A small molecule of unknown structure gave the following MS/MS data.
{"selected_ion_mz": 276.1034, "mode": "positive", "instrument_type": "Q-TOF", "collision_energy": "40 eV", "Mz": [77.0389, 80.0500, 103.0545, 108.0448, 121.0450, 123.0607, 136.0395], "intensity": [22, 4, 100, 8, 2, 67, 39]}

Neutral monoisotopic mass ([M+H]+): 276.1034 - 1.0073 = 275.0961 Da
Elemental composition C15H14FNO3 (+1.3 ppm, RDBE 9), picked from 29 formulas within 10 ppm.
How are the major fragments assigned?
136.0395 C7H6NO2+, loss of C8H9FO
123.0607 C8H8F+, loss of C7H7NO3
108.0448 C6H6NO+, loss of C9H9FO2
103.0545 C8H7+, loss of C7H8FNO3
80.0500 C5H6N+, loss of C10H9FO3
77.0389 C6H5+, loss of C9H10FNO3; phenyl
Substructure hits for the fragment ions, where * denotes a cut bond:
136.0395 *C(=O)c1ccc(C)[nH]c1=O
123.0607 *CCc1ccc(F)cc1
108.0448 *c1ccc(C)[nH]c1=O
103.0545 *CCc1ccc(*)cc1
Verdict: Cc1ccc(C(=O)OCCc2ccc(F)cc2)c(=O)[nH]1 (formula C15H14FNO3).
